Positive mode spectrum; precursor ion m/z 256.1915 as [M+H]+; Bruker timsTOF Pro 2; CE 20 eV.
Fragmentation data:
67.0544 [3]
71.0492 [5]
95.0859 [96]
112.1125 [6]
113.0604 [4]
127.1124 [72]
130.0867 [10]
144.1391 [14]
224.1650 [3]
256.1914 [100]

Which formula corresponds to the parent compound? C14H25NO3. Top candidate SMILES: COC1(C)CC(NC(=O)CC2CCCO2)C1(C)C.
